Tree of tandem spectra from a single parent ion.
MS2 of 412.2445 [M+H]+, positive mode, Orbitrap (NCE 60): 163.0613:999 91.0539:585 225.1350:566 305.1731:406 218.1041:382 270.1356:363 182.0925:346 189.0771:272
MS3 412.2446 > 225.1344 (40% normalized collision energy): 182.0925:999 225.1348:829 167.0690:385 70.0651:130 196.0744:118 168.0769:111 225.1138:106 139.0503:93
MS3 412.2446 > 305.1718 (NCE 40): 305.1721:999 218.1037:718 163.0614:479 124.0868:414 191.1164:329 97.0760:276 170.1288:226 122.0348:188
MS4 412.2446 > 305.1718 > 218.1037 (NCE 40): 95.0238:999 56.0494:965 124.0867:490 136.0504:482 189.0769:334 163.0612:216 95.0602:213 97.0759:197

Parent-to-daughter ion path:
C21H30N7O2+ -(C7H9N)-> C14H21N6O2+ -(C4H9NO)-> C10H12N5O+
Anyone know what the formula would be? C21H29N7O2. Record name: 4-AMINO-N-BENZYL-2-(4-{[(PROPAN-2-YL)CARBAMOYL]METHYL}PIPERAZIN-1-YL)PYRIMIDINE-5-CARBOXAMIDE. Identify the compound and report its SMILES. CC(C)NC(=O)CN1CCN(c2ncc(C(=O)NCc3ccccc3)c(N)n2)CC1.
